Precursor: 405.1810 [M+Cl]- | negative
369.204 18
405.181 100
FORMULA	C19H26N6O2
FRAGMENTS	369.204 C19H25N6O2-
SMILES	Cc1nn(C)c(C)c1CC(=O)NC1CC(=O)N(C2CC2)C1c1ccnn1C
INSTRUMENT	Orbitrap ID-X
COLLISION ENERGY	stepped or merged NCE 15/20/60
